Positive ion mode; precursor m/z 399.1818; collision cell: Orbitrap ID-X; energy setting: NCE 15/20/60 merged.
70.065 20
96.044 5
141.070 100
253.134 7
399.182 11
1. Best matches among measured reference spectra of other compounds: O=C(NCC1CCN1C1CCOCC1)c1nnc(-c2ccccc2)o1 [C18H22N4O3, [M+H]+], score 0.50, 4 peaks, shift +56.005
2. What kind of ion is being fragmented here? [M+H]+
3. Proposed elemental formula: C24H22N4O2
4. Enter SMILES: O=C(NCc1cccc2ccccc12)N1CCC(Oc2cnc3ccccc3n2)C1
5. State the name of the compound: N-[(naphthalen-1-yl)methyl]-3-(quinoxalin-2-yloxy)pyrrolidine-1-carboxamide
